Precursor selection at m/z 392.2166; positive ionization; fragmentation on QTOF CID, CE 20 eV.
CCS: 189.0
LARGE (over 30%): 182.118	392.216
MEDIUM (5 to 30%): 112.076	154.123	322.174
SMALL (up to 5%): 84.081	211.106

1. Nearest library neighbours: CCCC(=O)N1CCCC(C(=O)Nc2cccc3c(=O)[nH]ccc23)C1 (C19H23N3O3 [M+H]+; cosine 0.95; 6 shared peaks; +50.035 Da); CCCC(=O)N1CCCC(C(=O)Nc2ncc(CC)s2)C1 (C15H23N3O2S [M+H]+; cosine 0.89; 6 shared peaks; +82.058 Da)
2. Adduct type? [M+H]+
3. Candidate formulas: C18H28F3N3O3 (+2.7 ppm), C18H31F2N3O2S (-3.0 ppm), C16H25N9O3 (+3.3 ppm), C16H25F4N7 (-3.7 ppm), C21H27F2N3O2 (+5.6 ppm); 61 CHNOPSFCl formulas within 10 ppm
4. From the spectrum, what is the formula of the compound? C18H28F3N3O3
5. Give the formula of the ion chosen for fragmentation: C18H29F3N3O3+
6. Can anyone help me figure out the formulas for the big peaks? 322.174 C14H23F3N3O2+, 182.118 C10H16NO2+, 154.123 C9H16NO+, 112.076 C6H10NO+, 84.081 C5H10N+
7. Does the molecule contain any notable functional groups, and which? amide; piperidine; trifluoromethyl
8. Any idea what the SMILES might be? CCCC(=O)N1CCCC(C(=O)N2CC(NC(C)=O)CCC2C(F)(F)F)C1
